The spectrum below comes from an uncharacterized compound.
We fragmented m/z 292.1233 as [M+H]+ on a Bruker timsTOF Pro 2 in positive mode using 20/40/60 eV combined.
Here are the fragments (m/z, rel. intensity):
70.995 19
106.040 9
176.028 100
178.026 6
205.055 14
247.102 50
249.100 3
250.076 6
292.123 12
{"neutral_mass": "291.1154", "precursor_ion": "C13H18N5OS+", "neutral_losses": "CH3NO (formamide (or NH3 + CO)) to 247.102", "formula": "C13H17N5OS", "groups": "amide; tertiary amine; thiazole; pyrimidine", "smiles": "CC(C)N(CC(N)=O)Cc1csc(-c2ncccn2)n1"}
